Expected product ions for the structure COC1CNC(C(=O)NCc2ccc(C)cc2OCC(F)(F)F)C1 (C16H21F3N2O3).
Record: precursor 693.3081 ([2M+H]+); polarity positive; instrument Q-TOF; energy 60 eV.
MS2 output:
(68.0490 8) (100.0760 6) (101.0783 5)
(145.0958 6) (203.0676 100) (220.0969 11)
Ion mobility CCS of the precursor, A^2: 250.0
